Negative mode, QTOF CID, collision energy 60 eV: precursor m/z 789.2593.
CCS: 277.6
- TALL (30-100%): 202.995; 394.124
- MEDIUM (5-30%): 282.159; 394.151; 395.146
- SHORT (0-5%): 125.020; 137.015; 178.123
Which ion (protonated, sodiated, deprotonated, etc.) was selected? [2M-H]-
From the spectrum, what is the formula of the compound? C18H25N3O3S2
Report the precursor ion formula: C36H49N6O6S4-
Annotate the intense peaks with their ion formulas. 202.995 C6H7N2O2S2-, 178.123 C11H16NO-
Give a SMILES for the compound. C1C2CC3CC1CC(C(=O)N1CCc4nc(NS(C)(=O)=O)sc4C1)(C2)C3
